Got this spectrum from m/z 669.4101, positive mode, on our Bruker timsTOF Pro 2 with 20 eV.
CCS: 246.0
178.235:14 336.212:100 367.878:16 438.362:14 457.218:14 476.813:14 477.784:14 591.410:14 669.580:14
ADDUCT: [2M+H]+
FORMULA: C17H26N4O3
